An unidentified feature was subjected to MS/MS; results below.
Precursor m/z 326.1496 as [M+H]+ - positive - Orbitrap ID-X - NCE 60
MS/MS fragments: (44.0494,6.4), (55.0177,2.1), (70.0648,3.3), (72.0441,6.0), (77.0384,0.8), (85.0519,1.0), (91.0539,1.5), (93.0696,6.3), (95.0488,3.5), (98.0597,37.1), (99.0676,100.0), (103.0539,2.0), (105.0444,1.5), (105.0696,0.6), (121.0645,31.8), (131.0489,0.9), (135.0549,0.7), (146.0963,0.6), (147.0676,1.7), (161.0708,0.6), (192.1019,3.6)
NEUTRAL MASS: 325.1426
PRECURSOR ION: C18H20N3O3+
FRAGMENTS: 121.0645 C8H9O+, 99.0676 C5H9NO+, 98.0597 C5H8NO+
FORMULA: C18H19N3O3
RDBE: 11
GROUPS: amide, benzene ring, furan, pyrazole
SMILES: c1c(-c2ccoc2)cnn1CCNC(=O)C(C)Oc1ccccc1
